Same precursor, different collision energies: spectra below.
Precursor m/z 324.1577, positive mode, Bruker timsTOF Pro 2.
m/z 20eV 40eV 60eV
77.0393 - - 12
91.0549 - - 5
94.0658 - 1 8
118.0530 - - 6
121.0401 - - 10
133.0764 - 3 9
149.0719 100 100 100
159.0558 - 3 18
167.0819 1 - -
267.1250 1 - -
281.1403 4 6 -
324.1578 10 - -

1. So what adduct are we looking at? [M+H]+
2. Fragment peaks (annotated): 149.0719 C8H9N2O+; 77.0393 C6H5+
3. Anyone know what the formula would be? C16H17N7O
4. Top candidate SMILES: c1cc(NC(=O)c2[nH]nc3c2CCCC3)cc(-c2nnnn2C)c1
